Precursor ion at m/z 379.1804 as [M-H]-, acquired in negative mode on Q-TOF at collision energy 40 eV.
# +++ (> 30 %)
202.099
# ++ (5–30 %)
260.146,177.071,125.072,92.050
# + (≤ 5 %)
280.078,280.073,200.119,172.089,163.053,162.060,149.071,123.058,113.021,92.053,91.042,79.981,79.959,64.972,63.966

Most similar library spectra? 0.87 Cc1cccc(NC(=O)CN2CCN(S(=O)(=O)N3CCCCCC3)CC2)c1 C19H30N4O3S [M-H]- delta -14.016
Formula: C18H28N4O3S
Main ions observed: 260.146 C11H22N3O2S-; 202.099 C11H12N3O-; 200.119 C12H14N3-; 149.071 C8H9N2O-; 125.072 C6H9N2O-; 92.053 C3H10NS-; 92.050 C6H6N-
Identify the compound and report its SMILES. O=C(CN1CCN(S(=O)(=O)N2CCCCCC2)CC1)Nc1ccccc1
